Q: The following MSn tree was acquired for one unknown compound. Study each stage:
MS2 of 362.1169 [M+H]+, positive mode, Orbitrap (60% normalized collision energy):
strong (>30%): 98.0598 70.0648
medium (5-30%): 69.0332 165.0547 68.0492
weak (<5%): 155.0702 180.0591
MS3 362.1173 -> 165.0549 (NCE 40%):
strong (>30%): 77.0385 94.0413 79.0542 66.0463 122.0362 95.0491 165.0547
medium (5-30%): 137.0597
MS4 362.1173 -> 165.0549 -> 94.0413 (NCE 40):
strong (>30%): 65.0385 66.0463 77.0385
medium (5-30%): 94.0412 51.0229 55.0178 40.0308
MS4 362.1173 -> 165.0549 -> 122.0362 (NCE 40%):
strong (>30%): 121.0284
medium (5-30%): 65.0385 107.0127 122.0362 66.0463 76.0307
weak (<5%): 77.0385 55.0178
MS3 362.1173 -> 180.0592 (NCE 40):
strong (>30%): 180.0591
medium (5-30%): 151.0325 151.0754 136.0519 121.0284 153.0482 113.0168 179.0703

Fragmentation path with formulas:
C17H20N3O4S+ -(C8H11N3OS)-> C9H9O3+ -(C3H3O2)-> C6H6O+
C17H20N3O4S+ -(C8H11N3OS)-> C9H9O3+ -(C2H3O)-> C7H6O2+
C17H20N3O4S+ -(C9H10O4)-> C8H10N3S+
FORMULA	C17H19N3O4S
SMILES	COc1ccc(C(=O)N(CN2CCCC2=O)c2nccs2)cc1OC
